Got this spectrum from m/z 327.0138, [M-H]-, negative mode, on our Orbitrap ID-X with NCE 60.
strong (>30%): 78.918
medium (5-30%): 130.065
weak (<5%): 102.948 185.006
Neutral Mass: 328.0211
Formula: C16H13BrN2O
Rdbe: 11
Smiles: Cc1ccc(C2C=NN(c3ccc(Br)cc3)C2=O)cc1
